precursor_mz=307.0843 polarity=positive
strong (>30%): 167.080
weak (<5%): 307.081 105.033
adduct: [M+Na]+
neutral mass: 284.0943
formula: C11H16N4O3S
fragments: 167.080 C6H12N2NaO2+
rdbe: 6
groups: amide, urea, morpholine, thiazole
smiles: CNC(=O)C1CN(C(=O)Nc2nc(C)cs2)CCO1
instrument: Bruker timsTOF Pro 2
collision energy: 20 eV
ccs: 169.5
